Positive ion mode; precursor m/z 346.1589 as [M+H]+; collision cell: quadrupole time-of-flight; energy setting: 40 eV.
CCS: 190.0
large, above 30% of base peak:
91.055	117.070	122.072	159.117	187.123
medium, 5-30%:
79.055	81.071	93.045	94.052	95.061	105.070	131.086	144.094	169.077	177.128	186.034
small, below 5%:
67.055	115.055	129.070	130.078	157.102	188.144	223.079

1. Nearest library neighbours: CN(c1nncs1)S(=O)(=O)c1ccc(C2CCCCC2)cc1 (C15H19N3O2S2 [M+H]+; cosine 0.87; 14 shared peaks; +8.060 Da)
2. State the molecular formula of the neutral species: C18H23N3O2S
3. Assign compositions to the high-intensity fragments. 159.117 C12H15+; 131.086 C10H11+; 122.072 C6H8N3+; 117.070 C9H9+; 105.070 C8H9+; 94.052 C5H6N2+; 93.045 C5H5N2+; 91.055 C7H7+
4. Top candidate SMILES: CN(Cc1cnccn1)S(=O)(=O)c1ccc(C2CCCCC2)cc1
